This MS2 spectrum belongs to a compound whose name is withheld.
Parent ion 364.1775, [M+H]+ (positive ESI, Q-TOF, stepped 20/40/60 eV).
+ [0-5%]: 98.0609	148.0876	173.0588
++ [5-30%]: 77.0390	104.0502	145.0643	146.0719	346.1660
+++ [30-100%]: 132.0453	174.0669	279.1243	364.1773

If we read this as [M+H]+, the neutral should be 364.1775 - 1.0073 = 363.1702 Da.
Searched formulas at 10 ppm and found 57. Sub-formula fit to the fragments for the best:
C20H21N5O2 +1.9 ppm, 100%
C18H26N3O3P -2.6 ppm, 100%
C19H25NO6 +5.6 ppm, 100%
Peak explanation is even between C20H21N5O2 and C19H25NO6. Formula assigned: C20H21N5O2 (+1.9 ppm, RDBE 13).
Identify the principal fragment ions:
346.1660 C20H20N5O+, loss of water (H2O)
279.1243 C16H15N4O+, loss of C4H7NO
174.0669 C9H8N3O+, loss of C11H14N2O
146.0719 C8H8N3+, loss of C12H14N2O2
145.0643 C10H9O+, loss of C10H13N5O
132.0453 C8H6NO+, loss of C12H16N4O
104.0502 C7H6N+, loss of C13H16N4O2
98.0609 C5H8NO+, loss of C15H14N4O
77.0390 C6H5+, loss of C14H17N5O2; phenyl
For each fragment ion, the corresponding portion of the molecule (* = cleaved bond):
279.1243 *Cc1cccc(NC(=O)c2cnc3c(c2)c(C)nn3C)c1
174.0669 *C(=O)c1cnc2c(c1)c(C)nn2C
146.0719 *c1cnc2c(c1)c(C)nn2C
132.0453 *Cc1cccc(NC(*)=O)c1
Output: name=1,3-dimethyl-N-{3-[(2-oxopyrrolidin-1-yl)methyl]phenyl}-1H-pyrazolo[3,4-b]pyridine-5-carboxamide; formula=C20H21N5O2; smiles=Cc1nn(C)c2ncc(C(=O)Nc3cccc(CN4CCCC4=O)c3)cc12
